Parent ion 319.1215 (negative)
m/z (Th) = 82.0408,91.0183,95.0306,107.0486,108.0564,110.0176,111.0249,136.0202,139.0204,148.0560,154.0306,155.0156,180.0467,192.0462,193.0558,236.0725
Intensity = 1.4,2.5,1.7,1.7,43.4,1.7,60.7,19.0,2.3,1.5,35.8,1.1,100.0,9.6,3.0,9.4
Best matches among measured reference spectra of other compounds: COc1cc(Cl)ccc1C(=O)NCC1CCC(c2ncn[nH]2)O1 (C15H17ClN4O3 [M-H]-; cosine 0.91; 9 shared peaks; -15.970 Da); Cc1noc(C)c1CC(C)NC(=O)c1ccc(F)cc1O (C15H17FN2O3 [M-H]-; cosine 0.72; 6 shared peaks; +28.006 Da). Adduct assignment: [M-H]-. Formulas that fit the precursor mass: C15H17FN4O3 (+1.0 ppm), C14H24O6S (-1.8 ppm), C10H20F4N4OS (-1.9 ppm), C7H22ClFN8OS (-6.9 ppm), C10H23F2N2O5P (-7.8 ppm); 50 CHNOPSFCl formulas within 10 ppm. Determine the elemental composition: C15H17FN4O3. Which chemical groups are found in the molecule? amide, methoxy, benzene ring, aryl fluoride. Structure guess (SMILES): COc1ccc(F)cc1C(=O)NCC1CCC(c2ncn[nH]2)O1. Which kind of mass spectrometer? Bruker timsTOF Pro 2. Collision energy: 40 eV. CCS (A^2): 169.9.
